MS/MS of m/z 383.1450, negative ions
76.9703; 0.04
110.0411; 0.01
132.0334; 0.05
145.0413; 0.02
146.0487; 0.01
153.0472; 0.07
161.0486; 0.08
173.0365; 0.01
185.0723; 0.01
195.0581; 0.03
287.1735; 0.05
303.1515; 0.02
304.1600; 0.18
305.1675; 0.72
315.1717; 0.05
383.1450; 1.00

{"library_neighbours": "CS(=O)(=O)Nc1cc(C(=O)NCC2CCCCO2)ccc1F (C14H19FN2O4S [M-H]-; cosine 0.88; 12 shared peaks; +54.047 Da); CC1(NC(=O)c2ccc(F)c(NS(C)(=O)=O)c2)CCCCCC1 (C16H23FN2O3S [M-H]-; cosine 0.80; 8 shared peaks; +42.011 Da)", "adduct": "[M-H]-", "candidate_formulas": "C12H25ClN6O6 (-0.3 ppm), C18H25FN2O4S (+1.0 ppm), C14H24F3N4O3P (-4.0 ppm), C18H20N6O4 (-6.1 ppm); 111 CHNOPSFCl formulas within 10 ppm", "formula": "C18H25FN2O4S", "precursor_ion": "C18H24FN2O4S-", "fragments": "305.1675 C17H22FN2O2-, 304.1600 C17H21FN2O2-, 161.0486 C9H7NO2-, 153.0472 C7H6FN2O-, 132.0334 C7H4N2O-", "groups": "amide, aniline nitrogen, sulfonamide, benzene ring, aryl fluoride", "smiles": "CS(=O)(=O)Nc1cc(C(=O)NCC2CCC3(CCCCC3)O2)ccc1F", "instrument": "Bruker timsTOF Pro 2", "collision_energy": "40 eV", "ccs": "191.3"}
